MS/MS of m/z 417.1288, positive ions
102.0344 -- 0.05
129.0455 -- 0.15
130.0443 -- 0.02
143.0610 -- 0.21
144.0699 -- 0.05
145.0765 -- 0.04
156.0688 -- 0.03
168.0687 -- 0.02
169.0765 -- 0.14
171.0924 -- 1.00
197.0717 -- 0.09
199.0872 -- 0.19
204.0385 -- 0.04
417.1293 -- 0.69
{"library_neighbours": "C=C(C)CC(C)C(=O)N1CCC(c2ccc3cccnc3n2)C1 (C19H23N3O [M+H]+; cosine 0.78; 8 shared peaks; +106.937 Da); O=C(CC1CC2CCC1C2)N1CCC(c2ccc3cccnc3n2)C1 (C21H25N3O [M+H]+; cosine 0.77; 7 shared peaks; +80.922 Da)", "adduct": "[M+H]+", "formula": "C19H15F3N6O2", "smiles": "CC(Cc1cnc2ccccc2n1)c1nc(-c2cnc(OCC(F)(F)F)cn2)no1", "instrument": "Bruker timsTOF Pro 2", "collision_energy": "20/40/60 eV combined", "ccs": "195.4"}
